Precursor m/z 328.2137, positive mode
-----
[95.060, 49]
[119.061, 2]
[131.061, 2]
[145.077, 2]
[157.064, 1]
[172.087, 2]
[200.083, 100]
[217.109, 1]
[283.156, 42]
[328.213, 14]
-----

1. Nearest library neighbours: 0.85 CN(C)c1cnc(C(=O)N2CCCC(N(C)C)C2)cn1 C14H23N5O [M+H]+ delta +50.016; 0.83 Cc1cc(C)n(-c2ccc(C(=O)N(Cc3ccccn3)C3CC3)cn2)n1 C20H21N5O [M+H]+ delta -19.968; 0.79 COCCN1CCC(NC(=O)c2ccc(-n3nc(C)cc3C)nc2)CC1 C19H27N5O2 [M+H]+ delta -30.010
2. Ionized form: [M+H]+
3. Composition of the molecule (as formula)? C18H25N5O
4. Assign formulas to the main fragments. 283.156 C16H19N4O+; 200.083 C11H10N3O+; 95.060 C5H7N2+
5. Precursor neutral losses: C2H7N (dimethylamine or ethylamine) to 283.156
6. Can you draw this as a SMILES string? Cc1cc(C)n(-c2ccc(C(=O)NCC(C3CC3)N(C)C)cn2)n1
7. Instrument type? Bruker timsTOF Pro 2
8. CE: 20/40/60 eV combined
9. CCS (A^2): 190.9
